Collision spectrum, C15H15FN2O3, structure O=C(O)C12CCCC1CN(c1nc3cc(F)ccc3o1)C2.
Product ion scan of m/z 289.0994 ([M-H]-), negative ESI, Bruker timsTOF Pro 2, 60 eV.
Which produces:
<peakList>
<p moz="102.0220" ab="0.04" ann="C6H2N2-"/>
<p moz="103.0064" ab="0.04"/>
<p moz="122.0291" ab="0.06" ann="C6H3FN2-"/>
<p moz="130.0181" ab="0.10"/>
<p moz="150.0233" ab="1.00" ann="C7H3FN2O-"/>
<p moz="151.0307" ab="0.10"/>
</peakList>
